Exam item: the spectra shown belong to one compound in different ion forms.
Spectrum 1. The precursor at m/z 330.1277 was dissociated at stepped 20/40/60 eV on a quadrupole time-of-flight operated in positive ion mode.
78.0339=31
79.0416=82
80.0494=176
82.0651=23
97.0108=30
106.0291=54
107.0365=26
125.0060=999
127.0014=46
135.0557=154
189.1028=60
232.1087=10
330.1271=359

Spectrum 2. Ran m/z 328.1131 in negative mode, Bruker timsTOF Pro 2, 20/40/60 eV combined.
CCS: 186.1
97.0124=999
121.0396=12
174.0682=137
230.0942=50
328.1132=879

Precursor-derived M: 329.1204 from 330.1277 as [M+H]+, 329.1204 from 328.1131 as [M-H]-.
Write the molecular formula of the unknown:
C17H19N3O2S
Assign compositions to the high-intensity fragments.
from the [M+H]+ precursor, 189.1028 C11H13N2O+; 135.0557 C7H7N2O+; 125.0060 C6H5OS+; 80.0494 C5H6N+; 79.0416 C5H5N+
Elucidated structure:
Cc1ccc(C(=O)NC2CCN(C(=O)c3ccncc3)CC2)s1
